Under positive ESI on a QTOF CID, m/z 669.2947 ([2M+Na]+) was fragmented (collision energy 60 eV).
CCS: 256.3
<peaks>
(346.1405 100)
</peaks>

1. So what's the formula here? C20H21NO3
2. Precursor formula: C40H42N2NaO6+
3. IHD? 11
